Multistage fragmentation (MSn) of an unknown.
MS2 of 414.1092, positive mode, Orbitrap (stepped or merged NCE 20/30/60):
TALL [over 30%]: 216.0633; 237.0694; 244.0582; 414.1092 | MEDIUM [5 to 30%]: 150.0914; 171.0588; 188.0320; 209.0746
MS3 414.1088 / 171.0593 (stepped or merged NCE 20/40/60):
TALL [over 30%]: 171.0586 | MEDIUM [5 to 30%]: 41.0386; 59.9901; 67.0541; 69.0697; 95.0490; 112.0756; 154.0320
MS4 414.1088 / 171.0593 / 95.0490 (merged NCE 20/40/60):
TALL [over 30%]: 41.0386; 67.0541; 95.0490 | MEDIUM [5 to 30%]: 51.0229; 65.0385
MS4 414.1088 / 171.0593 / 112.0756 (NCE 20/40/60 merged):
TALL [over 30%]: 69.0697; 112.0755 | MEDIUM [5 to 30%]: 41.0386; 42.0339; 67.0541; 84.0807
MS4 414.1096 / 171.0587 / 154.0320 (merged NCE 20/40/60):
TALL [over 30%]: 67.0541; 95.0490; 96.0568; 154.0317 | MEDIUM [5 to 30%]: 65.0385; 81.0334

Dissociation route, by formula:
C18H19F3N3O3S+, minus C11H8F3NO2 gives C7H11N2OS+, minus H3N gives C7H8NOS+
ADDUCT: [M+H]+
FORMULA: C18H18F3N3O3S
SMILES: CC(C)c1cc(=O)n2c(n1)SCC2CC(=O)Nc1ccc(OC(F)(F)F)cc1
